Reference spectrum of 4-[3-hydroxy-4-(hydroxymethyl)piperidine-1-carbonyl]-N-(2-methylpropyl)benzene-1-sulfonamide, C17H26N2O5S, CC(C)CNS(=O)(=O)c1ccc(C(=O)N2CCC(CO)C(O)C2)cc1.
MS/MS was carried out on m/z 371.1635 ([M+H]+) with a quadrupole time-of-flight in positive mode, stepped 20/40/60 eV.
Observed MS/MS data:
strong (>30%): 176.1081 [C11H14NO+] 240.0699 [C11H14NO3S+] 353.1532 [C17H25N2O4S+] 371.1648 [C17H27N2O5S+]
medium (5-30%): 105.0337 [C7H5O+] 105.0578 [C7H7N+] 120.0450 [C7H6NO+] 121.0290 [C7H5O2+]
weak (<5%): 92.0500 [C6H6N+] 96.0813 [C6H10N+] 114.0921 [C6H12NO+] 139.9932 [C6H4O2S+]
